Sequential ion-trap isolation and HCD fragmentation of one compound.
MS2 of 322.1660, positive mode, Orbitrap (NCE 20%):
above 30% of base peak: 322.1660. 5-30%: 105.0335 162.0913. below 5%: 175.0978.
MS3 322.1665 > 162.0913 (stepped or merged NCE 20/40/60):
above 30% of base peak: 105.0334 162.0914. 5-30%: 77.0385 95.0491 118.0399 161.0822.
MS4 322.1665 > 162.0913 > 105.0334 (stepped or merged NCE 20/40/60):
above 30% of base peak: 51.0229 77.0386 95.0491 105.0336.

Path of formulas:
C18H20N5O+ -(C8H8N4)-> C10H12NO+ -(C3H7N)-> C7H5O+
ADDUCT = [M+H]+
FORMULA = C18H19N5O
SMILES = O=C(c1ccccc1)N1CCCN(c2ncnc3[nH]ccc23)CC1
